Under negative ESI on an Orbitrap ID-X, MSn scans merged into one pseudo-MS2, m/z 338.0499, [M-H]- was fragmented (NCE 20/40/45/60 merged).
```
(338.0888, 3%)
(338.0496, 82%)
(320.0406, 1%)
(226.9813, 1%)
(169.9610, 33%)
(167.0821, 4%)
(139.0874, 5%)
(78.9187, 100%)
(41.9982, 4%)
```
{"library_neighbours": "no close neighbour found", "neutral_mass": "339.0582", "formula": "C14H18BrN3O2", "groups": "amide, tertiary amine, benzene ring, piperidine, aryl bromide", "smiles": "NC(=O)C1CCN(CC(=O)Nc2ccc(Br)cc2)CC1"}
